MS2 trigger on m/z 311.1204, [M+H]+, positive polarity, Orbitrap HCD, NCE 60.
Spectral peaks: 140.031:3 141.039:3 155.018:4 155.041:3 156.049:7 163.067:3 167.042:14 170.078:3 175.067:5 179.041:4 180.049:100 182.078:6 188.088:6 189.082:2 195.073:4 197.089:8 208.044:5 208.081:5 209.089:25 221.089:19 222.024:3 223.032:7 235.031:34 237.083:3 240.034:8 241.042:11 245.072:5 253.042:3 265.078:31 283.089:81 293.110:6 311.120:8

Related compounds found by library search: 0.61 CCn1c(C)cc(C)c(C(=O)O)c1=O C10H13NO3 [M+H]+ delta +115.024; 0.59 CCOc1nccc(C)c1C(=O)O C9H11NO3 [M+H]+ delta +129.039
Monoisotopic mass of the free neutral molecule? 310.1129
What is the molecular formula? C15H16F2N2O3
What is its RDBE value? 8
Substructures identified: carboxylic acid, aniline nitrogen, benzene ring, pyridine, aryl fluoride
What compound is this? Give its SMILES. CCCNc1c(F)cc2c(=O)c(C(=O)O)cn(CC)c2c1F
